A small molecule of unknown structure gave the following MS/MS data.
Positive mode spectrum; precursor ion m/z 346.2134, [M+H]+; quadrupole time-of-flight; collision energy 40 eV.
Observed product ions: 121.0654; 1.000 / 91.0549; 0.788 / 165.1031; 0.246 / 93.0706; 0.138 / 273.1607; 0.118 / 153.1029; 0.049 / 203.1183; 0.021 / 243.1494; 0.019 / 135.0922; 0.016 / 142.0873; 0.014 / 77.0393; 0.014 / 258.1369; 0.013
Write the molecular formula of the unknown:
C19H27N3O3
Structure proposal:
COc1ccccc1CN(CCO)CC1CCOC1c1nccn1C
Which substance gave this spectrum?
2-{[(2-methoxyphenyl)methyl]({[(2R,3S)-2-(1-methyl-1H-imidazol-2-yl)oxolan-3-yl]methyl})amino}ethan-1-ol
